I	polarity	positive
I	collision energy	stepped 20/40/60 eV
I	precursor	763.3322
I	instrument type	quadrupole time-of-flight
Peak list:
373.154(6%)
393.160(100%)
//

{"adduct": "[2M+Na]+", "formula": "C18H24F2N2O4"}
